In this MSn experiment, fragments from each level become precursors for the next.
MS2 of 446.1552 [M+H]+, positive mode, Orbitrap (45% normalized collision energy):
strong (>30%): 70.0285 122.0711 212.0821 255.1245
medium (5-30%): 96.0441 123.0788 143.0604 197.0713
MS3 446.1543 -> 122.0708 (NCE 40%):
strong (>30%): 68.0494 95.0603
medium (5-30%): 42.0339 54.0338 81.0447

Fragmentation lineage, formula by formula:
C20H19F3N7O2+ -(C14H11F3N4O2)-> C6H8N3+
Q: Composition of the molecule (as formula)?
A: C20H18F3N7O2
Q: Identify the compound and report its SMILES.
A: CNCc1cc(Oc2ccc3c(ccn3C(=O)Nc3cc(C(F)(F)F)n(C)n3)c2)ncn1
Q: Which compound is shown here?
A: Acrizanib
